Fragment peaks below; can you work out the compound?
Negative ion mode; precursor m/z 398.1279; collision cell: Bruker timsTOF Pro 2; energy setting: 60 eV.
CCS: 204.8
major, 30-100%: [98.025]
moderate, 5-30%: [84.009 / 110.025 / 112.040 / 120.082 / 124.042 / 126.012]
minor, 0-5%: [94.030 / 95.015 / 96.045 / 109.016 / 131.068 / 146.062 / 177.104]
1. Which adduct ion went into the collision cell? [M-H]-
2. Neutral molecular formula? C21H22ClN3O3
3. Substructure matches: amide; lactam; benzene ring; aryl chloride
4. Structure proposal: Cc1cccc(C)c1NC(=O)CNC(=O)C1CC(=O)N(c2ccc(Cl)cc2)C1
5. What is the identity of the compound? 2-{[1-(4-chlorophenyl)-5-oxopyrrolidin-3-yl]formamido}-N-(2,6-dimethylphenyl)acetamide
